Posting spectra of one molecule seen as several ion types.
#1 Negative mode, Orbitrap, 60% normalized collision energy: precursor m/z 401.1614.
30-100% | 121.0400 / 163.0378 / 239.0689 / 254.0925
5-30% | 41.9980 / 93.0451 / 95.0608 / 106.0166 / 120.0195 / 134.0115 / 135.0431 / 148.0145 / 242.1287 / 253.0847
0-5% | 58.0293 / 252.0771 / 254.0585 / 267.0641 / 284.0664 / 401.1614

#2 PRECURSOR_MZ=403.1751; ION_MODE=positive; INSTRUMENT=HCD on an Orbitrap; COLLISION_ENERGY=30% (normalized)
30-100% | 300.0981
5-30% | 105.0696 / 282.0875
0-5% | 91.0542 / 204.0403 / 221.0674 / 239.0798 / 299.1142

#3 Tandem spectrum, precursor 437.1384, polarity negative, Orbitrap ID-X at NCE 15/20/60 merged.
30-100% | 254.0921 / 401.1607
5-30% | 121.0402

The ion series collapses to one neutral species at 402.1687 from 401.1614 as [M-H]-, 402.1678 from 403.1751 as [M+H]+, 402.1690 from 437.1384 as [M+Cl]-.
Formula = C23H22N4O3
Fragments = from the [M+H]+ precursor, 282.0875 C15H12N3O3+; 105.0696 C8H9+; 91.0542 C7H7+
Smiles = CC(NC(=O)c1cn(C)c2c(=O)n(Cc3ccccc3)c(=O)[nH]c12)c1ccccc1
